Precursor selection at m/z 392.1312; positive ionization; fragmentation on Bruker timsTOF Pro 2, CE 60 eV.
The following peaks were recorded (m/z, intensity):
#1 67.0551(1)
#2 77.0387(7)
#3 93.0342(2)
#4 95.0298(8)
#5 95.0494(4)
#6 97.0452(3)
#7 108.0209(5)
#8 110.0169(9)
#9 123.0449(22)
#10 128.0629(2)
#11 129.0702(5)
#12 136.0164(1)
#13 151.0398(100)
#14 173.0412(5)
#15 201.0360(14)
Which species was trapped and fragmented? [M+H]+. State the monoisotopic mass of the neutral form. 391.1231. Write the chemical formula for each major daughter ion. 201.0360 C9H7F2O3+; 173.0412 C8H7F2O2+; 129.0702 C10H9+; 95.0494 C6H7O+; 77.0387 C6H5+. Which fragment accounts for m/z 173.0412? C8H7F2O2+. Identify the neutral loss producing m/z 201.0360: C11H13NO2. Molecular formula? C20H19F2NO5. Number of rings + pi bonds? 11. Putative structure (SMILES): COc1cc(C(=O)N2C(C(=O)O)CCC2c2ccccc2)ccc1OC(F)F.
